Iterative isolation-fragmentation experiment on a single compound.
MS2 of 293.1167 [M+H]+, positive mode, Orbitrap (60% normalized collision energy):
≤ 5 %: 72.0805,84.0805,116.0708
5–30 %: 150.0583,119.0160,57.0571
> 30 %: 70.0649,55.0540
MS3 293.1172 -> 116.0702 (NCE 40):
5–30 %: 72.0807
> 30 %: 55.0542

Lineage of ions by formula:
C11H21N2O5S+ -(C6H11NO3S)-> C5H10NO2+
1. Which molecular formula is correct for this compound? C11H20N2O5S
2. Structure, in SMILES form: CC(C)C(NC(=O)N(C)C1CCS(=O)(=O)C1)C(=O)O
